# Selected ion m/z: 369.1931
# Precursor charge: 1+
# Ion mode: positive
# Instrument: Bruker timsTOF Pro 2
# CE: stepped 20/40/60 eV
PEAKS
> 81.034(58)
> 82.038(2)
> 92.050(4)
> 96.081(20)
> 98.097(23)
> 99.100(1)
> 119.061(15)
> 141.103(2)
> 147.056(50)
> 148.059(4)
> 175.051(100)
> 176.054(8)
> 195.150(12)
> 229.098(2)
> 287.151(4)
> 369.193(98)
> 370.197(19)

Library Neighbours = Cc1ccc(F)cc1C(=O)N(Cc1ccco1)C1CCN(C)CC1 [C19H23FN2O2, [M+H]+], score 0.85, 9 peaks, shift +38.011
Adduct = [M+H]+
Neutral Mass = 368.1848
Formula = C20H24N4O3
Rdbe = 11
Smiles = c1(C(=O)N(Cc2ccco2)C2CCN(C)CC2)ccc2[nH]c(=O)n(C)c2c1
